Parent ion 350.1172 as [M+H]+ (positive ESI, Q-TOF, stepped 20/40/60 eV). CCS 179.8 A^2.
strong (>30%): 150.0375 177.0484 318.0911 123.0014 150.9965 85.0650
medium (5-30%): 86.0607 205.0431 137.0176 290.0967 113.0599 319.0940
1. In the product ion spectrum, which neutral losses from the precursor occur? CH4O (methanol) to 318.0911
2. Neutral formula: C16H19N3O4S
3. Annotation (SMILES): COC(C(=O)N1CCOCC1c1nc(-c2cccs2)no1)C1CC1
